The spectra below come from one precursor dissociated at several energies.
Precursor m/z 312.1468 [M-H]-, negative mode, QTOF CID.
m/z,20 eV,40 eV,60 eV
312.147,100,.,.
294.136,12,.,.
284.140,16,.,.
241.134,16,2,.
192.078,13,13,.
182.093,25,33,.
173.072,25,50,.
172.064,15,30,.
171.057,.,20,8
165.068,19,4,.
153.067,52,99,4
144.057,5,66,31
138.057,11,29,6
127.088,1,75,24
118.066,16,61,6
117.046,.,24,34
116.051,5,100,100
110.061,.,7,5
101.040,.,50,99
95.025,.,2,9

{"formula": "C16H19N5O2", "smiles": "n1nc(-c2ccccc2)cn1CC(=O)NC1(C(N)=O)CCCC1"}
